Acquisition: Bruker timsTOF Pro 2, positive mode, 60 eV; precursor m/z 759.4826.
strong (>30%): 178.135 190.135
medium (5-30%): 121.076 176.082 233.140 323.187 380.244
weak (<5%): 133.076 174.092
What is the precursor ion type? [2M+H]+
State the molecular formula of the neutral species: C22H29N5O
Which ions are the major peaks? 380.244 C22H30N5O+, 233.140 C12H17N4O+, 190.135 C11H16N3+, 178.135 C10H16N3+, 176.082 C9H10N3O+
Structure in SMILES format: C(=O)(NCc1ccc(N2CCN(C)CC2)nc1)N1CCc2cc(C)ccc2C1
